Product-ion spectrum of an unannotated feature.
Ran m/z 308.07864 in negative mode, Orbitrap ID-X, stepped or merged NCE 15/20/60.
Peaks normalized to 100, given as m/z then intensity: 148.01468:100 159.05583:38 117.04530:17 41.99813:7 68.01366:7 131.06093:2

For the [M-H]- case the neutral comes to 308.07864 + 1.0073 = 309.0859 Da.
Against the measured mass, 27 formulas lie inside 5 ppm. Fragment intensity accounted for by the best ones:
C15H11N5O3 -0.9 ppm, 100%
C10H12ClN9O +1.9 ppm, 100%
C9H12N9O2P +2.5 ppm, 100%
C10H11F4N5O2 +3.3 ppm, 100%
Candidate C15H11N5O3 preferred (-0.9 ppm, RDBE 13); candidates such as C10H12ClN9O achieve the same coverage only with more heteroatom kinds.
Main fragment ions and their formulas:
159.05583 C9H7N2O-, loss of C6H3N3O2
148.01468 C6H2N3O2-, loss of C9H8N2O
68.01366 C3H2NO-, loss of C12H8N4O2
41.99813 CNO-, loss of C14H10N4O2; cyanate
Portions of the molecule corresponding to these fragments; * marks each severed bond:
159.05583 *Nc1cccc(-c2ncco2)c1
148.01468 *C(=O)c1nccnc1C(N)=O
68.01366 *c1ncco1
Compound: NC(=O)c1nccnc1C(=O)Nc1cccc(-c2ncco2)c1; Formula: C15H11N5O3
